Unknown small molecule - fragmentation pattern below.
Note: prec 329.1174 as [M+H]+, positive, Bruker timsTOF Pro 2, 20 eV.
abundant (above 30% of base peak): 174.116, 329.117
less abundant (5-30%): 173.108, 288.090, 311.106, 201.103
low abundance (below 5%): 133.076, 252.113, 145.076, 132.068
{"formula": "C17H17ClN4O", "groups": "amide; aniline nitrogen; benzene ring; pyrimidine; aryl chloride", "smiles": "Cc1ncc(Cl)c(C(=O)N2CCN(C3CC3)c3ccccc32)n1"}
